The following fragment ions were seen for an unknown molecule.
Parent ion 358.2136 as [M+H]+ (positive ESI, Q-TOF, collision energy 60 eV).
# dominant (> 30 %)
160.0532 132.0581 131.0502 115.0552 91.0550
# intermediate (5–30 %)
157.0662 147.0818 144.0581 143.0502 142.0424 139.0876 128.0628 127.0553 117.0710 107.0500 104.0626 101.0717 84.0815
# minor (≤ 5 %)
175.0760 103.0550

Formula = C20H27N3O3
Groups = amide; methoxy; urea; benzene ring; piperidine
Smiles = COc1ccccc1C1CC1C(=O)N1CCC(N2CCCNC2=O)CC1
